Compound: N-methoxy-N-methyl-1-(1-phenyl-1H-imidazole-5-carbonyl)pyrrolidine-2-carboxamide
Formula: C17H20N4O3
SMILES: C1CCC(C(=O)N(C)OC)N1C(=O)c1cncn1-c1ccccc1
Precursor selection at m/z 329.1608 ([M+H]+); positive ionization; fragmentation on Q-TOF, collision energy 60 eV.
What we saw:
s [30-100%]: 117.058, 144.068 [C9H8N2+]
m [5-30%]: 70.066 [C4H8N+], 89.039, 90.047, 95.024 [C4H3N2O+], 116.050, 143.061 [C9H7N2+], 146.097, 171.055 [C10H7N2O+]
w [0-5%]: 104.051 [C7H6N+], 129.070
CCS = 176.1
